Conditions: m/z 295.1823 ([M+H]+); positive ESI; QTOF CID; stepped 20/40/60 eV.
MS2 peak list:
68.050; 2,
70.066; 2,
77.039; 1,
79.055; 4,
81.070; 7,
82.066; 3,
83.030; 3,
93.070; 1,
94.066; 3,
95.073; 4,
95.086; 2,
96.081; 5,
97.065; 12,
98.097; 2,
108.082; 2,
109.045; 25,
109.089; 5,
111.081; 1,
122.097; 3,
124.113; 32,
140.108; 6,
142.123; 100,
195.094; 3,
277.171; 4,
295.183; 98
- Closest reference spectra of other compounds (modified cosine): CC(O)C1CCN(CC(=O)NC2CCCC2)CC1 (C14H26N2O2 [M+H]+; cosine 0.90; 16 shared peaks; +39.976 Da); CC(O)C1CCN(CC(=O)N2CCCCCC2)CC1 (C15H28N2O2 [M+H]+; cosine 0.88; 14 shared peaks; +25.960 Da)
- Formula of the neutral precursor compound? C16H23FN2O2
- Major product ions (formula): 142.123 C8H16NO+; 140.108 C8H14NO+; 124.113 C8H14N+; 109.089 C7H11N+; 109.045 C7H6F+; 97.065 C6H9O+; 96.081 C6H10N+; 81.070 C6H9+
- Please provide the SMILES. c1cc(F)ccc1CNC(=O)CN1CCC(C(C)O)CC1
